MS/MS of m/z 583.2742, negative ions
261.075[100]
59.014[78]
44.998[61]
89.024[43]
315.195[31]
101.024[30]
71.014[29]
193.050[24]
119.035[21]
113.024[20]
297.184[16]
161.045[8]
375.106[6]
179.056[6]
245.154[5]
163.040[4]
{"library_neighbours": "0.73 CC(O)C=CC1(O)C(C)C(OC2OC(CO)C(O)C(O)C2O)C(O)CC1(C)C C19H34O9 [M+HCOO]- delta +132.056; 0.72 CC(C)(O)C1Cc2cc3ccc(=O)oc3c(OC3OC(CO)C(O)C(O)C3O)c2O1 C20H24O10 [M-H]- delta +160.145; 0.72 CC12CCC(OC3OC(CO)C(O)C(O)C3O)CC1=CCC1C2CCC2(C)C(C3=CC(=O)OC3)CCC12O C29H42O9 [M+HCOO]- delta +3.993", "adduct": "[M+HCOO]-", "formula": "C28H42O10", "precursor_ion": "C29H43O12-", "fragments": "89.024 C3H5O3-; 59.014 C2H3O2-; 44.998 CHO2-", "class": "Lipids and lipid-like molecules > Prenol lipids > Terpene glycosides", "groups": "ester; ketone; alcohol; glycoside", "smiles": "CC(=O)OC12CC(C)C(O)C1C=C(COC1OC(CO)C(O)C(O)C1O)CCC1C(C=C(C)C2=O)C1(C)C", "instrument": "Orbitrap ID-X", "collision_energy": "30% (normalized)"}
